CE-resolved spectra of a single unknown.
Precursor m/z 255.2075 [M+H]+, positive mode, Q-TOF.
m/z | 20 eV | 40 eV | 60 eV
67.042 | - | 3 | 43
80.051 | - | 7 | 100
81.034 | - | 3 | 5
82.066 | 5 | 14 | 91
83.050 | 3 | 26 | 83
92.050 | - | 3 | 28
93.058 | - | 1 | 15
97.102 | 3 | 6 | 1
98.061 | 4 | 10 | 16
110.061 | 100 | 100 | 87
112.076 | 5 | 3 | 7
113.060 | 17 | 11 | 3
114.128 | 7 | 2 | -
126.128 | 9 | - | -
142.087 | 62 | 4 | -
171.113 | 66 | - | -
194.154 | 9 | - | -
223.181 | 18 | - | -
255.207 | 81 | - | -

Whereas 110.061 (C6H8NO+) is the most intense fragment under gentle conditions, 80.051 (C5H6N+) prevails under harsh ones.
FRAGMENTS: 223.181 C13H23N2O+; 171.113 C8H15N2O2+; 142.087 C7H12NO2+; 113.060 C6H9O2+; 110.061 C6H8NO+; 98.061 C5H8NO+; 93.058 C6H7N+; 92.050 C6H6N+
FORMULA: C14H26N2O2
SMILES: COCC1(C(=O)NC2C(C)(C)C2(C)C)CCNC1
